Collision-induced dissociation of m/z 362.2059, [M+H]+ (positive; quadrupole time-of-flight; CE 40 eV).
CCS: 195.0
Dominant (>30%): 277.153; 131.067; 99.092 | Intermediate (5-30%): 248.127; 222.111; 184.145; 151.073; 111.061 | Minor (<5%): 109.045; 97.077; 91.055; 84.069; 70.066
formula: C17H26F3N3O2
groups: amide; tertiary amine; piperazine; trifluoromethyl
smiles: C=CCNC(=O)CN1CCN(C(=O)C2CCCC(C(F)(F)F)C2)CC1
